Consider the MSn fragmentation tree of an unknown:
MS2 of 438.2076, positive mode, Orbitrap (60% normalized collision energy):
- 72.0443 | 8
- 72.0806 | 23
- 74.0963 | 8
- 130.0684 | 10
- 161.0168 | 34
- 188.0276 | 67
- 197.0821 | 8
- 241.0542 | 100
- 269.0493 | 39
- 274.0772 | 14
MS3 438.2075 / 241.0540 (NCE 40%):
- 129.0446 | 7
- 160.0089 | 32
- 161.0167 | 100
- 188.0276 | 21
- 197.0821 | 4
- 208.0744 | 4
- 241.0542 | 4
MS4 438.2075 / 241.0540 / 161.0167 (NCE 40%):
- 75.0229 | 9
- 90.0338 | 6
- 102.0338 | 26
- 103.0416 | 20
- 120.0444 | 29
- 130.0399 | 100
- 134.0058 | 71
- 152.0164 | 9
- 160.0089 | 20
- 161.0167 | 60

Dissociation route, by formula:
C22H28N7OS+, minus C10H19N3O gives C12H9N4S+
Precursor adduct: [M+H]+
Composition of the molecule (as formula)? C22H27N7OS
Propose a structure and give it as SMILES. c1(CCn2nc(C)cc2C)nc2c3ccccc3nc(SCC(=O)N(CC)CC)n2n1
